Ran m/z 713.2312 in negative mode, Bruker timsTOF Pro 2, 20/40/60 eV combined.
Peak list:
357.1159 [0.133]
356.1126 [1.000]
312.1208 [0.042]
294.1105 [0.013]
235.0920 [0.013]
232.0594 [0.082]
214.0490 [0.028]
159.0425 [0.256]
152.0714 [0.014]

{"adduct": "[2M-H]-", "formula": "C17H18F3NO4", "fragments": "232.0594 C10H9F3NO2-, 159.0425 C8H6F3-", "smiles": "O=C(O)CN(Cc1ccc(C(F)(F)F)cc1)C(=O)C1CC2CCC1O2", "name": "2-(1-{7-oxabicyclo[2.2.1]heptan-2-yl}-N-{[4-(trifluoromethyl)phenyl]methyl}formamido)acetic acid"}
